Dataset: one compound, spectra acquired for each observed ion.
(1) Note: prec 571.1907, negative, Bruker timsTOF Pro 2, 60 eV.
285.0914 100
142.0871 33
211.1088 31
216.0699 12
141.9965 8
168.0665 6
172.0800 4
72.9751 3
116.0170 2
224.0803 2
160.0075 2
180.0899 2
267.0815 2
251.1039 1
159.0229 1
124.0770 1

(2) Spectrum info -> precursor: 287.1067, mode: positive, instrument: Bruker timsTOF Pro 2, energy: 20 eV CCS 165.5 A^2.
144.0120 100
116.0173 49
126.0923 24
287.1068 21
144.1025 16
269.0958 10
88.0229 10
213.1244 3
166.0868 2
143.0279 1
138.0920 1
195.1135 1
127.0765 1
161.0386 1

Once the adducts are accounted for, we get 286.0990 from 571.1907 as [2M-H]-, 286.0994 from 287.1067 as [M+H]+.
Q: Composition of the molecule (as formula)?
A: C12H18N2O4S
Q: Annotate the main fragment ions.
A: from the [M+H]+ precursor, 269.0958 C12H17N2O3S+, 144.1025 C7H14NO2+, 144.0120 C5H6NO2S+, 126.0923 C7H12NO+, 116.0173 C4H6NOS+
Q: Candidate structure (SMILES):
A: C1SCN(CC(=O)NC2CCC(C(=O)O)CC2)C1=O
